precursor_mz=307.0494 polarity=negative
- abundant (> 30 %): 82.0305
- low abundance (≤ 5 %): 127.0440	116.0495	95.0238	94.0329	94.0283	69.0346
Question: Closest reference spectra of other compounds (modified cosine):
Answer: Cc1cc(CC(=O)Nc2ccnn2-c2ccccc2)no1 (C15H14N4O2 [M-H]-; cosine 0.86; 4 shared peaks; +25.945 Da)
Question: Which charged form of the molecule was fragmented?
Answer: [M-H]-
Question: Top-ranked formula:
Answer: C14H13ClN2O4
Question: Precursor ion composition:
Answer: C14H12ClN2O4-
Question: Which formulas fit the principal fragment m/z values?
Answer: 94.0283 C5H4NO-, 82.0305 C4H4NO-
Question: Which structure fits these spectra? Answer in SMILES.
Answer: Cc1cc(C(=O)N(CC(=O)O)Cc2ccccc2Cl)no1
Question: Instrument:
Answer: Bruker timsTOF Pro 2
Question: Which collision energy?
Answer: 60 eV
Question: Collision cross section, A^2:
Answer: 173.0
